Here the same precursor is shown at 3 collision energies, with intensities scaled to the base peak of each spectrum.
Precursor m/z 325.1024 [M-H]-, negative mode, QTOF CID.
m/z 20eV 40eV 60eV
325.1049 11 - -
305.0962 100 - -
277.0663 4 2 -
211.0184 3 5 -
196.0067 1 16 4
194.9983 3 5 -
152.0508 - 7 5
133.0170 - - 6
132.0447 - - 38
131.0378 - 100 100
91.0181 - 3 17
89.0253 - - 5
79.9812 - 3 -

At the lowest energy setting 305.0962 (C15H17N2O3S-) is the base peak; at the highest, 131.0378 (C8H5NO-) is.
1. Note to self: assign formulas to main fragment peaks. 305.0962 C15H17N2O3S-; 196.0067 C8H6NO3S-; 132.0447 C8H6NO-; 131.0378 C8H5NO-
2. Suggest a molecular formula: C15H19FN2O3S
3. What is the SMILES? CC(=O)Nc1cc(S(=O)(=O)NC2CC2C2CCC2)ccc1F
